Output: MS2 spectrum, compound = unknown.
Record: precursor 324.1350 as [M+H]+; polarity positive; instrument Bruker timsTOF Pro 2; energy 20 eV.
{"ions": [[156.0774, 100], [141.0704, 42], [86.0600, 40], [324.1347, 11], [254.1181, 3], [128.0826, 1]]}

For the [M+H]+ case the neutral comes to 324.1350 - 1.0073 = 323.1277 Da.
A 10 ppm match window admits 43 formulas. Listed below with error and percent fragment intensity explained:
C11H17N9OS +0.1 ppm, 100%
C15H18FN3O4 -1.3 ppm, 100%
C18H17N3O3 +2.3 ppm, 100%
C10H21N5O5S +4.3 ppm, 100%
Result: C18H17N3O3 (+2.3 ppm, RDBE 12). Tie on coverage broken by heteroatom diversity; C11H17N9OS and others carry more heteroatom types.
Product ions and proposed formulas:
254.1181 C16H16NO2+, loss of C2H2N2O
156.0774 C6H10N3O2+, loss of C12H8O
141.0704 C11H9+, loss of C7H9N3O3
86.0600 C4H8NO+, loss of C14H10N2O2
Give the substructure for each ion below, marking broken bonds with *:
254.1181 *C1COCCN1C(=O)Cc1ccc2ccccc2c1
156.0774 *N1CCOCC1c1ncon1
141.0704 *Cc1ccc2ccccc2c1
86.0600 *C1COCCN1*
Compound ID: 2-(naphthalen-2-yl)-1-[3-(1,2,4-oxadiazol-3-yl)morpholin-4-yl]ethan-1-one; molecular formula C18H17N3O3; SMILES O=C(Cc1ccc2ccccc2c1)N1CCOCC1c1ncon1
